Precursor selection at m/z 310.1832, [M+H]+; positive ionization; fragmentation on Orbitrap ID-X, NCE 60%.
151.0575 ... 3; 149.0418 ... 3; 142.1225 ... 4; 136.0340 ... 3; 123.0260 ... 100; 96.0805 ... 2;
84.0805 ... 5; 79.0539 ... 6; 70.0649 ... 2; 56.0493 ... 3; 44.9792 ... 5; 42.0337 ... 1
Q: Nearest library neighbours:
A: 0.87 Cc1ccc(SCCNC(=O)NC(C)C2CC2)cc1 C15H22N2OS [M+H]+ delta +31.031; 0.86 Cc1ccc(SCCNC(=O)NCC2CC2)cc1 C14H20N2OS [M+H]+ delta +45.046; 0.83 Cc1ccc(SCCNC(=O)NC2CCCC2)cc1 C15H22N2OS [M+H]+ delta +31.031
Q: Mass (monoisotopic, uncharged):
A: 309.1763
Q: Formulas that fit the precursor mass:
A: C17H27NO2S (-1.1 ppm), C12H28ClN5S (+1.7 ppm), C15H21F2N5 (-1.9 ppm), C14H25F2NO4 (+2.5 ppm), C10H27N7S2 (-3.3 ppm); 8 CHNOPSFCl formulas within 5 ppm
Q: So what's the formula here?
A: C17H27NO2S
Q: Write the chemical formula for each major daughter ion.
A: 149.0418 C9H9S+; 142.1225 C8H16NO+; 123.0260 C7H7S+; 84.0805 C5H10N+; 79.0539 C6H7+; 44.9792 CHS+
Q: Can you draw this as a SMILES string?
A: Cc1ccc(SCCOCCN2CC(C)OC(C)C2)cc1
